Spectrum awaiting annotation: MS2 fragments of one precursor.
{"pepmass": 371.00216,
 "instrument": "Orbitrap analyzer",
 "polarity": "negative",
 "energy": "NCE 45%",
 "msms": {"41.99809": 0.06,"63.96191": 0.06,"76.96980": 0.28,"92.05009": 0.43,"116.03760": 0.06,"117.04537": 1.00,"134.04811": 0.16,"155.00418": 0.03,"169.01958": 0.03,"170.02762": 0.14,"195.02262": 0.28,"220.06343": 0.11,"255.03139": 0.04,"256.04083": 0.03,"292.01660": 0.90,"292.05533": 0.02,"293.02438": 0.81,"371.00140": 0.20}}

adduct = [M-H]-
formula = C15H14Cl2N2O3S
smiles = CS(=O)(=O)Nc1ccc(C(=O)NCc2ccc(Cl)cc2Cl)cc1
